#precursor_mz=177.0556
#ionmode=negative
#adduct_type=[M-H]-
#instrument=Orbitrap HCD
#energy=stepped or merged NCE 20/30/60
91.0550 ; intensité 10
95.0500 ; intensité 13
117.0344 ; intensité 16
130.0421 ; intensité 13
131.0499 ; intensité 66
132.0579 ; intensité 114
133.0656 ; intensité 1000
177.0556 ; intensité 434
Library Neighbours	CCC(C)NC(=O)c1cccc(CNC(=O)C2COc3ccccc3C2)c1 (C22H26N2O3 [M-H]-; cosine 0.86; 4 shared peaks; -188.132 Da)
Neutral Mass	178.0630
Candidate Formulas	C8H12F2S (+0.6 ppm), C10H10O3 (-0.7 ppm), C5H11ClN4O (+4.1 ppm)
Formula	C10H10O3
Fragments	133.0656 C9H9O-, 132.0579 C9H8O-, 131.0499 C9H7O-
Class	Benzofuranones
Np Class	Polyketides; Cyclic polyketides; Phthalide derivatives
Groups	lactone; phenol; benzene ring
Smiles	CCC1OC(=O)c2cc(O)ccc21
Name	3-ethyl-6-hydroxyphthalide
